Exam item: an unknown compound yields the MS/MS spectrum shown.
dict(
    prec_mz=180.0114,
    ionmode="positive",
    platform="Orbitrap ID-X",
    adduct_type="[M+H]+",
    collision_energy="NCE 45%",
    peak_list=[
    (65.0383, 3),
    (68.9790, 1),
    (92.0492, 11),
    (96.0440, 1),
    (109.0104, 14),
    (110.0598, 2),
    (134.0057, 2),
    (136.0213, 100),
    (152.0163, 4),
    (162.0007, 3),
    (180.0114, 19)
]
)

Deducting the [M+H]+ adduct from the precursor gives 180.0114 - 1.0073 = 179.0041 Da.
Only C8H5NO2S fits within 5 ppm (+0.1 ppm, RDBE 7).
Interpreting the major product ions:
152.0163 C7H6NOS+, loss of carbon monoxide (CO)
136.0213 C7H6NS+, loss of carbon dioxide (CO2)
We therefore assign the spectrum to O=C(O)c1cc2cccnc2s1, a compound of formula C8H5NO2S.
